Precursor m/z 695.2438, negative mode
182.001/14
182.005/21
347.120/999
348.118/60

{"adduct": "[2M-H]-", "neutral_mass": "348.1256", "formula": "C16H20N4O3S", "instrument": "Bruker timsTOF Pro 2", "collision_energy": "stepped 20/40/60 eV", "ccs": "243.6"}
